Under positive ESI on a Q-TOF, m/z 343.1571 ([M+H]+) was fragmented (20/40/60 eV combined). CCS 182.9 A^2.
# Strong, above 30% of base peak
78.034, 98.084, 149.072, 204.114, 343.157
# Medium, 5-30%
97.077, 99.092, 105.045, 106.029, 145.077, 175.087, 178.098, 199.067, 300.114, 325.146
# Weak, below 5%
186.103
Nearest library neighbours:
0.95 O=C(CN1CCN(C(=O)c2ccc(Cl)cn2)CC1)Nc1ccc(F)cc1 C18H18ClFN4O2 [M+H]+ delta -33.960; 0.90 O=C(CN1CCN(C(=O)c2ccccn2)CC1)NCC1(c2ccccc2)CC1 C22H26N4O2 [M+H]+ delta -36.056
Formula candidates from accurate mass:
C18H19FN4O2 (+1.8 ppm), C11H27N4O4PS (+2.2 ppm), C14H24F2O7 (+2.4 ppm), C16H24FN2O3P (-3.0 ppm), C15H20F6N2 (-9.5 ppm); 56 CHNOPSFCl formulas within 10 ppm
Empirical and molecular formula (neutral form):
C18H19FN4O2
Fragment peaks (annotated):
325.146 C18H18FN4O+; 300.114 C16H15FN3O2+; 178.098 C9H12N3O+; 175.087 C10H11N2O+; 99.092 C5H11N2+; 98.084 C5H10N2+; 97.077 C5H9N2+; 78.034 C5H4N+
Resolved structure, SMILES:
O=C(CN1CCN(C(=O)c2ccccn2)CC1)Nc1ccc(F)cc1
What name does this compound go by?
N-(4-fluorophenyl)-2-[4-(pyridine-2-carbonyl)piperazin-1-yl]acetamide
